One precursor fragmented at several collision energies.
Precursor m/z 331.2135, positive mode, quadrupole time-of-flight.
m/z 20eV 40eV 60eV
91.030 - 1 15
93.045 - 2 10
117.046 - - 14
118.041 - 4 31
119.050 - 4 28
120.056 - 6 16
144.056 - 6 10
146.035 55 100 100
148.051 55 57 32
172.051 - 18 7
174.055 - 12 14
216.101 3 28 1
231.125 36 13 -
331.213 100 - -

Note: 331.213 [C18H27N4O2+] is the top peak at low CE, replaced by 146.035 [C7H4N3O+] once the energy is high.
{"adduct": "[M+H]+", "fragments": "231.125 C12H15N4O+, 172.051 C9H6N3O+, 148.051 C7H6N3O+, 146.035 C7H4N3O+, 120.056 C6H6N3+, 118.041 C6H4N3+", "formula": "C18H26N4O2", "name": "N-(3-ethoxy-2,2-dimethylcyclobutyl)-N-propylpyrazolo[1,5-a]pyrazine-3-carboxamide", "smiles": "CCCN(C(=O)c1cnn2ccncc12)C1CC(OCC)C1(C)C"}
